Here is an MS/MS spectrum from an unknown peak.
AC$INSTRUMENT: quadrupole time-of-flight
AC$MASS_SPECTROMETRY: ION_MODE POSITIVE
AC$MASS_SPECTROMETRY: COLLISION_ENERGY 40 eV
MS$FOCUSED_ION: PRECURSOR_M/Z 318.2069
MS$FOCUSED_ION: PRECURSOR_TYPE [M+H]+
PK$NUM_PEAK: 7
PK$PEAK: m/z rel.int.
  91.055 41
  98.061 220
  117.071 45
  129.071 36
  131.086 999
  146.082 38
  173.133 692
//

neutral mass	317.1991
precursor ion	C19H28NO3+
fragments	173.133 C13H17+, 146.082 C6H12NO3+, 131.086 C10H11+, 129.071 C10H9+, 117.071 C9H9+, 98.061 C5H8NO+, 91.055 C7H7+
diagnostic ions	91.055 = benzyl/tropylium
formula	C19H27NO3
rdbe	7
groups	amide, alcohol, benzene ring
name	4-hydroxy-N-[(1R)-7-(propan-2-yl)-1,2,3,4-tetrahydronaphthalen-1-yl]oxane-4-carboxamide
smiles	C1CCC(NC(=O)C2(O)CCOCC2)c2cc(C(C)C)ccc21
